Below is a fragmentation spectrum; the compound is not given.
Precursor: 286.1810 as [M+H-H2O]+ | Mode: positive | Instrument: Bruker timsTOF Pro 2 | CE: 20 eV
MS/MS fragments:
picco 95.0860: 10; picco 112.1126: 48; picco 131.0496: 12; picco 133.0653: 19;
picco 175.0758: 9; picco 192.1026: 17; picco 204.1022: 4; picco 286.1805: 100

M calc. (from [M+H-H2O]+): 286.1810 + 17.0033 = 303.1843 Da
Note: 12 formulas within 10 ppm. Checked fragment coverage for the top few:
C18H25NO3 +2.8 ppm, 100%
C8H23F2N7O3 +4.1 ppm, 82%
C13H26ClN5O +5.6 ppm, 68%
C12H26N5O2P +6.2 ppm, 68%
C11H22FN7O2 +7.9 ppm, 65%
C18H25NO3 (+2.8 ppm, RDBE 7) gives the best fit to the product ions.
Here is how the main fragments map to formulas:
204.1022 C12H14NO2+, loss of C6H10
192.1026 C11H14NO2+, loss of C7H10
175.0758 C11H11O2+, loss of C7H13N
133.0653 C9H9O+, loss of C9H15NO
131.0496 C9H7O+, loss of C9H17NO
112.1126 C7H14N+, loss of C11H10O2
95.0860 C7H11+, loss of C11H13NO2
Parts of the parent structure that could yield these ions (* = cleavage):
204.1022 *CNC(=O)CC1CCOc2ccccc21
192.1026 *NC(=O)CC1CCOc2ccccc21
175.0758 *C(=O)CC1CCOc2ccccc21
133.0653 *C1CCOc2ccccc21
Match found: C18H25NO3 / O=C(CC1CCOc2ccccc21)NCC1(O)CCCCC1
